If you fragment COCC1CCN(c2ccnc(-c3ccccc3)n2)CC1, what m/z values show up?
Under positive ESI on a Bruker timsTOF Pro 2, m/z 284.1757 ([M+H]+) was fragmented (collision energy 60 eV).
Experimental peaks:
TALL: 129.0575, 155.0608, 156.0683, 184.0879
MEDIUM: 77.0388, 104.0501, 107.0596, 118.0648, 128.0500, 157.0757, 170.0838, 183.0918, 196.0880, 198.1026, 210.1027, 238.1353
